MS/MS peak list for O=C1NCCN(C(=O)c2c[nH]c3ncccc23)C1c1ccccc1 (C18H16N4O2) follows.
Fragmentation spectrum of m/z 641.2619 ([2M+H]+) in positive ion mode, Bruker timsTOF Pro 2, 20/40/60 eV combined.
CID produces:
strong (>30%): 321.1352
medium (5-30%): 145.0401 149.1083
weak (<5%): 188.0823 147.0549 250.0987
Collision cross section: 247.0
